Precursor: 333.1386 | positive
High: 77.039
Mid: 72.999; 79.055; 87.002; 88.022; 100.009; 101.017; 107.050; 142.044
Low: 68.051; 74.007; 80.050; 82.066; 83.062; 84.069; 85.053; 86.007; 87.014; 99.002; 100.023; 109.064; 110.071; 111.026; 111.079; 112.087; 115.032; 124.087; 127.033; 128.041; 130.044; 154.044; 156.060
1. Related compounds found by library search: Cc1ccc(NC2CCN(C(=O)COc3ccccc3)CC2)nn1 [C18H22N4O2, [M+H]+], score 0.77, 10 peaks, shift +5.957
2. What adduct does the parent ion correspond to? [M+H]+
3. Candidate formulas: C16H17F5N2 (+0.4 ppm), C11H23F3N4S2 (-0.9 ppm), C16H20N4O2S (+1.9 ppm), C9H23ClFN6O2P (+6.2 ppm), C18H18F2N2O2 (-7.0 ppm); 65 CHNOPSFCl formulas within 10 ppm
4. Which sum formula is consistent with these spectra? C16H20N4O2S
5. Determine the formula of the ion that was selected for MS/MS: C16H21N4O2S+
6. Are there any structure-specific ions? 77.039 = phenyl
7. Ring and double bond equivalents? 9
8. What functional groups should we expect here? amide, benzene ring, piperazine
9. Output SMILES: CCc1nsc(N2CCN(C(=O)COc3ccccc3)CC2)n1
10. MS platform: Bruker timsTOF Pro 2
11. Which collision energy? 60 eV
12. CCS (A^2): 172.4
